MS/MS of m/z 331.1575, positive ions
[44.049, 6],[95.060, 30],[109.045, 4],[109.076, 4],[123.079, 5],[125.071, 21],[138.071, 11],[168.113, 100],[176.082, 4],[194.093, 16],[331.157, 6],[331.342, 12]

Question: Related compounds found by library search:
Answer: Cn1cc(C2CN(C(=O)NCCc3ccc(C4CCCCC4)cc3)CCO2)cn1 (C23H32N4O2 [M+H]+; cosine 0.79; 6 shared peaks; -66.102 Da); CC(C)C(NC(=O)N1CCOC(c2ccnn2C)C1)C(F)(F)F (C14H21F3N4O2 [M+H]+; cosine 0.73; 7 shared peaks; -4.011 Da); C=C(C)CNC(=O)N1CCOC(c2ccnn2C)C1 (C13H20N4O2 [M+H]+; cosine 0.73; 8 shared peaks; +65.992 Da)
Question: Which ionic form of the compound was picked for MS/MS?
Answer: [M+H-H2O]+
Question: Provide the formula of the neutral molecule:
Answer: C17H21FN4O3
Question: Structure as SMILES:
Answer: Cn1cc(C2CN(C(=O)NCc3ccc(CO)c(F)c3)CCO2)cn1
Question: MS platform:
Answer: Orbitrap ID-X
Question: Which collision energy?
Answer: 30% (normalized)
